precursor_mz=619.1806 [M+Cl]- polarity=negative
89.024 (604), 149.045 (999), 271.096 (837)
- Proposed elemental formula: C27H36O14
- Chemotaxonomic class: Organoheterocyclic compounds / Benzopyrans
- What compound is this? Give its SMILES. CC(C)(OC1OC(COC2OCC(O)(CO)C2O)C(O)C(O)C1O)C1Cc2c(cc3oc(C)cc(=O)c3c2OC)O1
- Which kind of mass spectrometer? Orbitrap ID-X
- Energy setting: NCE 30%
